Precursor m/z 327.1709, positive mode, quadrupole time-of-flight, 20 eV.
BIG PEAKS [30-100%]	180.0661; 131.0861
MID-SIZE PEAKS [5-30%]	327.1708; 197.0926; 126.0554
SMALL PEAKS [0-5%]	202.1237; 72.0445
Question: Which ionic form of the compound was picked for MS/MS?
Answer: [M+H]+
Question: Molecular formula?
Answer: C19H22N2O3
Question: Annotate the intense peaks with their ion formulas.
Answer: 202.1237 C13H16NO+; 197.0926 C9H13N2O3+; 180.0661 C9H10NO3+; 131.0861 C10H11+; 126.0554 C6H8NO2+
Question: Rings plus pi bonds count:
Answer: 10
Question: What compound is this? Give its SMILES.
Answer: Cc1cc(O)cc(=O)n1CCC(=O)NC1c2ccccc2CC1C
